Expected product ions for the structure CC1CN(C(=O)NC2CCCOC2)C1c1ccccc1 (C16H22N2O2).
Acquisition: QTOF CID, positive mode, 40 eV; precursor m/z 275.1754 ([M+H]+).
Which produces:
- Small (<5%): 83.0494, 70.0655, 65.0391, 96.0810, 84.0815
- Medium (5-30%): 85.0650, 67.0546, 131.0860, 157.0973
- Large (>30%): 91.0546
